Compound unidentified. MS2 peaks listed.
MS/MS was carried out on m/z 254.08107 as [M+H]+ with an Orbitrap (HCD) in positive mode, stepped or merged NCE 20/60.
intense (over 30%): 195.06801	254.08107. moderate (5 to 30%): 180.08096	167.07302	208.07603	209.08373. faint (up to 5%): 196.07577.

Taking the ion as [M+H]+, the neutral mass is 254.08107 - 1.0073 = 253.0738 Da.
Note: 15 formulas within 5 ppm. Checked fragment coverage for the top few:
C15H11NO3 -0.4 ppm, 100%
C6H13FN5O3P -0.8 ppm, 100%
C7H13ClFN5O2 -1.5 ppm, 76%
C9H12N5O2P +3.7 ppm, 86%
Tied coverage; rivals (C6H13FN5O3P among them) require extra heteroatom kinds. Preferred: C15H11NO3, -0.4 ppm, RDBE 11.
Fragment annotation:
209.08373 C14H11NO+, loss of CHO2
208.07603 C14H10NO+, loss of formic acid (or H2O + CO) (CH2O2)
196.07577 C13H10NO+, loss of C2H2O2
195.06801 C13H9NO+, loss of C2H3O2
180.08096 C13H10N+, loss of C2H2O3
167.07302 C12H9N+, loss of C3H3O3
Our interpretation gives Cridanimod (C15H11NO3): c12ccccc1c(=O)c1ccccc1n2CC(=O)O
Q: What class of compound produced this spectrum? Quinolines and derivatives / Benzoquinolines
